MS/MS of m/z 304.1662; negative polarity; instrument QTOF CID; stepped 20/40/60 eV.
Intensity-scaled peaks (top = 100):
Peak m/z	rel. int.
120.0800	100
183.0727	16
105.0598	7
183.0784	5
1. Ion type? [M-H]-
2. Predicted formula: C16H23N3O3
3. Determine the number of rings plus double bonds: 7
4. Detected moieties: amide; tertiary amine; benzene ring; morpholine
5. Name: (2R,3S)-4-{[(3-ethylphenyl)carbamoyl]methyl}-2-methylmorpholine-3-carboxamide
6. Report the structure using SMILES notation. C(N)(=O)C1C(C)OCCN1CC(=O)Nc1cccc(CC)c1
